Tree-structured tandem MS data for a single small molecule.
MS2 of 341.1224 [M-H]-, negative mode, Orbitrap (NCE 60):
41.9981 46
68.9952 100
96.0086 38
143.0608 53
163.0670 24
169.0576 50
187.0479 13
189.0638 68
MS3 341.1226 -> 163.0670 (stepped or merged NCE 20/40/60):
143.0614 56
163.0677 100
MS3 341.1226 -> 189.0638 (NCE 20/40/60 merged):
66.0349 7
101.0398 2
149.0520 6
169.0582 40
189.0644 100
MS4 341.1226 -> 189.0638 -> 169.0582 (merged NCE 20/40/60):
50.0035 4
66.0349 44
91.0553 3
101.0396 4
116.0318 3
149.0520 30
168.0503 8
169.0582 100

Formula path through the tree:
C15H16F3N4O2- -(C6H8F2N2O2)-> C9H8FN2-
C15H16F3N4O2- -(C7H8N2O2)-> C8H8F3N2- -(FH)-> C8H7F2N2-
Question: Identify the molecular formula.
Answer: C15H17F3N4O2
Question: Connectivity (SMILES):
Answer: Cc1cc(CNC(=O)Cn2nc(C(F)(F)F)c3c2CCCC3)on1
